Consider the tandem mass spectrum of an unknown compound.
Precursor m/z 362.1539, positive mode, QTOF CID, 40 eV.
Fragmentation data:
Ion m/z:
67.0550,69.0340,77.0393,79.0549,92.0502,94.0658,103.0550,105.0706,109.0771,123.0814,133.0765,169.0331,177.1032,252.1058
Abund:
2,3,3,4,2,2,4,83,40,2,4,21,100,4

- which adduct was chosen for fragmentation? [M+H]+
- exact_mass_neutral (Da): 361.1460
- What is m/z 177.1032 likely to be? C10H13N2O+
- Substructure-indicative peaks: 77.0393 = phenyl
- Top-ranked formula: C18H23N3O3S
- Total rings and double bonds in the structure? 9
- Write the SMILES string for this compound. Cc1ccc(S(=O)(=O)NC2(c3noc(C4CC4)n3)CCCC2)cc1C
